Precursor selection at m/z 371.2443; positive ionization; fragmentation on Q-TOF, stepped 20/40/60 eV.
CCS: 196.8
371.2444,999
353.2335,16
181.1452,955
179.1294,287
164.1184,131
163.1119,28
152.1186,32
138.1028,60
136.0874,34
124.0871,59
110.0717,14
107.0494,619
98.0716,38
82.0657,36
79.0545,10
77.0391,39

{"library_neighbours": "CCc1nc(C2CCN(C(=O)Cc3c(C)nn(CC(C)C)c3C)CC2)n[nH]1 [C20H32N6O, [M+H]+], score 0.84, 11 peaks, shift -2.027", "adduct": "[M+H]+", "formula": "C21H30N4O2", "diagnostic_ions": "107.0494 = hydroxybenzyl; 77.0391 = phenyl", "groups": "amide; benzene ring; piperidine", "smiles": "CCc1nc(C2CCN(C(=O)Cc3ccc(OCC(C)C)cc3)CC2)n[nH]1"}
